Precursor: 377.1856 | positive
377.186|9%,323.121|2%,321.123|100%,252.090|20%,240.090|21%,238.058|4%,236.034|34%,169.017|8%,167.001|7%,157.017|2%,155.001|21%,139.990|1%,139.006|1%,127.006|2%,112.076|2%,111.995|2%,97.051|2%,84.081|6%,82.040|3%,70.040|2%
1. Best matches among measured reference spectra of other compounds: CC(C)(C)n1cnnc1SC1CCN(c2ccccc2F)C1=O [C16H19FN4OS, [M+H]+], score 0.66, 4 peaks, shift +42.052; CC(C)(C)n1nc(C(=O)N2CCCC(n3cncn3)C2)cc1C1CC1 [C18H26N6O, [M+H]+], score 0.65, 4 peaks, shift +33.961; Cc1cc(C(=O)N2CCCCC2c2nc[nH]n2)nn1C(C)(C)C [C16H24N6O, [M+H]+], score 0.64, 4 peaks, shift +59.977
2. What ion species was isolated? [M+H]+
3. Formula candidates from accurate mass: C18H25ClN6O (+1.3 ppm), C16H21FN8O2 (+3.1 ppm), C16H32F3O2PS (-7.8 ppm), C19H30ClFO4 (-8.9 ppm); 80 CHNOPSFCl formulas within 10 ppm
4. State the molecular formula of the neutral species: C18H25ClN6O
5. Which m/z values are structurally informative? 84.081 = tetrahydropyridinium (piperidine type)
6. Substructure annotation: amide; pyridine; piperidine; aryl chloride
7. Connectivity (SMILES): CC(C)(C)n1ncnc1CNc1ncc(C(=O)N2CCCCC2)cc1Cl
8. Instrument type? Bruker timsTOF Pro 2
9. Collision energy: 20/40/60 eV combined
10. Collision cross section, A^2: 200.1
